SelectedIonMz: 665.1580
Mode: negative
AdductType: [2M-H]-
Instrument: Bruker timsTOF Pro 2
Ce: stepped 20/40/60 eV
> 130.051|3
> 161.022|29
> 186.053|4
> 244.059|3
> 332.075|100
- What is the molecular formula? C14H14F3NO5
- Fragmentation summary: 332.075 C14H13F3NO5-; 186.053 C9H7F3N-; 161.022 C7H4F3O-
- Key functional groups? carboxylic acid, amide, benzene ring, morpholine, trifluoromethyl
- Propose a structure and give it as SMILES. O=C(O)C1CN(C(=O)COc2ccc(C(F)(F)F)cc2)CCO1
- Compound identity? 4-{2-[4-(trifluoromethyl)phenoxy]acetyl}morpholine-2-carboxylic acid
